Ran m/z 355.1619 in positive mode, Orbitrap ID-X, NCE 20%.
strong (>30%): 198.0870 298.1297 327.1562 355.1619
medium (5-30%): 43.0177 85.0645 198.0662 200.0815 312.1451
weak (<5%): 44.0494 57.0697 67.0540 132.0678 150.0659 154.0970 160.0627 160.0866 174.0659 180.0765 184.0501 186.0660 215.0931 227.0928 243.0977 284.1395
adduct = [M+H]+
candidate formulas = C16H18N8O2 (-1.8 ppm), C11H18F4N8O (+1.8 ppm), C9H23F4N6O2P (-2.8 ppm); 33 CHNOPSFCl formulas within 5 ppm
formula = C16H18N8O2
smiles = Cn1nnnc1-c1cccc(NC(=O)c2cn(CC3(C)COC3)nn2)c1
